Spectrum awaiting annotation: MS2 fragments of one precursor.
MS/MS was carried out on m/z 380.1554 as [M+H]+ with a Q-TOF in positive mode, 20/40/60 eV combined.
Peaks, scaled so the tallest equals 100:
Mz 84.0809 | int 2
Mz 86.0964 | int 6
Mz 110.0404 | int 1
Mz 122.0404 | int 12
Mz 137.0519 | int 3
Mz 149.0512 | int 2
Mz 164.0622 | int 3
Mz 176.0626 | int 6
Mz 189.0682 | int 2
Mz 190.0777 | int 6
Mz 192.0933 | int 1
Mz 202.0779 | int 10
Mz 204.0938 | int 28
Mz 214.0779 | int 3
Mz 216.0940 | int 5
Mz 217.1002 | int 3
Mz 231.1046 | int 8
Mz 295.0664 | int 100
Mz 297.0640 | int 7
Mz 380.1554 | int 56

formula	C17H22FN5O2S
smiles	C1C(NS(=O)(=O)N2CCCCC2)CCc2nnc(-c3ccc(F)cc3)n21
